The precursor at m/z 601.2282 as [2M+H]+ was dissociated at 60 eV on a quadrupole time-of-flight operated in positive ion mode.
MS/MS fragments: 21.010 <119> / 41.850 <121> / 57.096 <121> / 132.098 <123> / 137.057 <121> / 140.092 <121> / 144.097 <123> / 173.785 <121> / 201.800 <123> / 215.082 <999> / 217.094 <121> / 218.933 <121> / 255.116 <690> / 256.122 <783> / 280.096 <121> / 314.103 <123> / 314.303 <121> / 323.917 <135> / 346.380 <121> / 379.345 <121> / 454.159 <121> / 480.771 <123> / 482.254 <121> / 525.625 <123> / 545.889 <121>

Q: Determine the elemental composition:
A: C16H16N2O4
Q: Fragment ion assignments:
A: 215.082 C12H11N2O2+
Q: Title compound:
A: 2-methyl-2-[4-(2-oxo-1,2-dihydropyridine-4-amido)phenyl]propanoic acid
Q: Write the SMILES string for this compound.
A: CC(C)(C(=O)O)c1ccc(NC(=O)c2cc[nH]c(=O)c2)cc1
